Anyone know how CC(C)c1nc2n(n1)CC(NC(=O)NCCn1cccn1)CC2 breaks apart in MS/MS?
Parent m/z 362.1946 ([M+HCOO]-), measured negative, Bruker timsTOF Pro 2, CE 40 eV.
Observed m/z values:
67.0293 10%; 123.0804 4%; 138.1033 5%; 162.1048 2%; 179.1301 100%; 205.1092 13%; 221.1409 3%; 248.1521 3%
CCS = 195.9
